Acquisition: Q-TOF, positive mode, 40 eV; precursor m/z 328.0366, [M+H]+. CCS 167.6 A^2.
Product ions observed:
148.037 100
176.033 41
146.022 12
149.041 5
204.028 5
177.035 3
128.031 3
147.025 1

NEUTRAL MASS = 327.0289
PRECURSOR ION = C13H9F3N3O2S+
FORMULA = C13H8F3N3O2S
GROUPS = pyridine; thiophene; trifluoromethyl
SMILES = O=c1ccc(C(F)(F)F)cn1Cc1nc(-c2ccsc2)no1
NAME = 1-{[3-(thiophen-3-yl)-1,2,4-oxadiazol-5-yl]methyl}-5-(trifluoromethyl)-1,2-dihydropyridin-2-one
